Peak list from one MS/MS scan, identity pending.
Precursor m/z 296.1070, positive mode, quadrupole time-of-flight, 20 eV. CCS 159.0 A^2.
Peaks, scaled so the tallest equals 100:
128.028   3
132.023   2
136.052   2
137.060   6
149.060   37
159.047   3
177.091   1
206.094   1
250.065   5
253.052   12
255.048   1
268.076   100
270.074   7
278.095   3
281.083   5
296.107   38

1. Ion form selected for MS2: [M+H]+
2. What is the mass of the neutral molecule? 295.0991
3. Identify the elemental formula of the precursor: C13H18N3O3S+
4. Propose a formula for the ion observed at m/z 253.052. C10H11N3O3S+
5. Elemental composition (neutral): C13H17N3O3S
6. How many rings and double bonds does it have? 7
7. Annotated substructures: benzene ring
8. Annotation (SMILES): CCOc1ccccc1OCCn1cnnc1S(C)=O
